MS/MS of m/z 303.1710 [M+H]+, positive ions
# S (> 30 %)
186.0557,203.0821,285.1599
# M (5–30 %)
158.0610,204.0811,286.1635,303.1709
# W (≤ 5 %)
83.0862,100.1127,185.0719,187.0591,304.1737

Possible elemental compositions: C17H22N2O3 (+2.3 ppm), C13H26F3O2P (+4.9 ppm), C11H23N6O2P (+5.7 ppm), C12H22F4N2O2 (+6.6 ppm), C17H22F4 (-6.8 ppm); 21 CHNOPSFCl formulas within 10 ppm
Which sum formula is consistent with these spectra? C17H22N2O3
Give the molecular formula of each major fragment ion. 285.1599 C17H21N2O2+, 203.0821 C11H11N2O2+, 186.0557 C11H8NO2+
Neutral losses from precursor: H2O (water) to 285.1599
Translate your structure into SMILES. COc1nc(C(=O)NC(C)(C)C(C)(C)O)cc2ccccc12
MS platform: Bruker timsTOF Pro 2
Which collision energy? 20 eV
CCS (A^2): 171.1
